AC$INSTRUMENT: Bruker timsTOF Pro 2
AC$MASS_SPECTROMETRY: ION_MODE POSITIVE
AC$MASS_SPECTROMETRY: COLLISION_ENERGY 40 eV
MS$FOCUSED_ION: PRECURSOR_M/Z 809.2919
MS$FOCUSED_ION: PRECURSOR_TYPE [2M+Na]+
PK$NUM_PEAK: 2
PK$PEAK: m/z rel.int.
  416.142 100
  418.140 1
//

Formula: C22H23N3O2S
